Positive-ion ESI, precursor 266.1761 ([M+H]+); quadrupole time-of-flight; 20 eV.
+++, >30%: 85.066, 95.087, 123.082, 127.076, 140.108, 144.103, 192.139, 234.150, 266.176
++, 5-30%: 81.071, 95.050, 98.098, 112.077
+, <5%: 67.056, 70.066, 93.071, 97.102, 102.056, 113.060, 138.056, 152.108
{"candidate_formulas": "C12H24FNO4 (-0.4 ppm), C15H23NO3 (+3.9 ppm), C9H24N5O2P (+7.8 ppm); 10 CHNOPSFCl formulas within 10 ppm", "formula": "C15H23NO3", "precursor_ion": "C15H24NO3+", "fragments": "234.150 C14H20NO2+; 192.139 C12H18NO+; 144.103 C7H14NO2+; 140.108 C8H14NO+; 127.076 C7H11O2+; 123.082 C8H11O+; 95.087 C7H11+; 85.066 C5H9O+", "groups": "ester, amide, methoxy", "smiles": "C(=O)(CC(NC(=O)CC1=CCCCC1)C1CC1)OC", "name": "methyl 3-[2-(cyclohex-1-en-1-yl)acetamido]-3-cyclopropylpropanoate"}
